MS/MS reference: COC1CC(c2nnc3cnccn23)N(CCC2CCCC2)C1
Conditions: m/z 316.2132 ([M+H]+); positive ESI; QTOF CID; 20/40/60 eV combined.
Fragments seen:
82.0661 (rel. 58)
114.0922 (rel. 147)
164.1443 (rel. 183)
196.1706 (rel. 1000)
Ion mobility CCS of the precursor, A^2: 180.0
